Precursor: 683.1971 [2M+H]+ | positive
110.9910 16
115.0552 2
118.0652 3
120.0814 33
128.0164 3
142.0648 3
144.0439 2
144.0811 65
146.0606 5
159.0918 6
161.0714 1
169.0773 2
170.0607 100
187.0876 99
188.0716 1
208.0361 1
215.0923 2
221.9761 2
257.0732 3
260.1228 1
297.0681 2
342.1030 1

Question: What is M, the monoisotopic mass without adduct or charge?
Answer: 341.0946
Question: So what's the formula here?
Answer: C16H15N5O2S
Question: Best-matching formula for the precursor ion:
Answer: C32H31N10O4S2+
Question: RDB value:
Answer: 12
Question: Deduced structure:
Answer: c1c(C(N)=O)nnn1-c1ccc(C(C)NC(=O)c2ccsc2)cc1
Question: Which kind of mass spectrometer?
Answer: Bruker timsTOF Pro 2
Question: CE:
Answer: 60 eV
Question: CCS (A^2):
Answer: 250.4
